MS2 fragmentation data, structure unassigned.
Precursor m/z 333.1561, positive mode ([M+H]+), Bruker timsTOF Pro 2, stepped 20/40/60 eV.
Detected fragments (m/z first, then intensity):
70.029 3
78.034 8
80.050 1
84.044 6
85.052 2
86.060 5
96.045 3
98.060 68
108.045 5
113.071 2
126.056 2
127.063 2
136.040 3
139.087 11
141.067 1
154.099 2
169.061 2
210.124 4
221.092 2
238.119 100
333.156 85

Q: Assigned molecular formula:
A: C16H20N4O4
Q: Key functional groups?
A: amide, pyridine, morpholine
Q: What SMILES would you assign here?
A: CC(C)c1nnc(C2CN(C(=O)COc3cccnc3)CCO2)o1
